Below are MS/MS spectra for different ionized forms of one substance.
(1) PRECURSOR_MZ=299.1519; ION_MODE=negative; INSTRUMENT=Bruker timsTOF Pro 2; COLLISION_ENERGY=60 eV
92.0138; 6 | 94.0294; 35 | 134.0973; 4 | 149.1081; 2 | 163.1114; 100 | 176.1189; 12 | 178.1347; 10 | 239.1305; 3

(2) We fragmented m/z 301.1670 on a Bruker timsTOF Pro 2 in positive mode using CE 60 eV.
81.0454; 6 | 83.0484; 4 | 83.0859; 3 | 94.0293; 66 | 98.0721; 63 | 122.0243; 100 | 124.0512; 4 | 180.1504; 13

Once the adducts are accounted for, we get 300.1592 from 299.1519 as [M-H]-, 300.1597 from 301.1670 as [M+H]+.
{"formula": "C16H20N4O2", "fragments": "from the [M-H]- precursor, 178.1347 C10H16N3-, 176.1189 C10H14N3-, 134.0973 C9H12N-, 94.0294 C5H4NO-, 92.0138 C5H2NO-", "smiles": "Cn1nc(C2CCCCC2)cc1NC(=O)c1cccnc1O"}
